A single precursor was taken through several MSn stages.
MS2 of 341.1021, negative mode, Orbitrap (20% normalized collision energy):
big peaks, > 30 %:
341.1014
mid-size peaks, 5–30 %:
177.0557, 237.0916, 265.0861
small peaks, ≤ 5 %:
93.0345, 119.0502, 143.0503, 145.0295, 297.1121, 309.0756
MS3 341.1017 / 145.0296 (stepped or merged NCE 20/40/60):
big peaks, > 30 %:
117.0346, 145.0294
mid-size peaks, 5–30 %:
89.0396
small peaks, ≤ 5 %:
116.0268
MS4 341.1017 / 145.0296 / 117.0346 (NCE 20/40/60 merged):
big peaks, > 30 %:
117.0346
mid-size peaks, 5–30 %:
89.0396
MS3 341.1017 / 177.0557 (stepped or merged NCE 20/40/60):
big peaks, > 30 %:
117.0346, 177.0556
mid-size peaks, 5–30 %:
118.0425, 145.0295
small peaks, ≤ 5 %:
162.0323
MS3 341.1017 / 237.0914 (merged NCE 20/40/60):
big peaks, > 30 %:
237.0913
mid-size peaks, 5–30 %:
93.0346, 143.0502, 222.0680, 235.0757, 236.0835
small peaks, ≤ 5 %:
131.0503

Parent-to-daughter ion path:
C19H17O6-, minus C10H12O4 gives C9H5O2-, minus CO gives C8H5O-
C19H17O6-, minus C9H8O3 gives C10H9O3-
C19H17O6-, minus C3H4O4 gives C16H13O2-
adduct	[M-H]-
formula	C19H18O6
smiles	COC(=O)C1C(c2ccc(O)cc2)C(C(=O)O)C1c1ccc(O)cc1
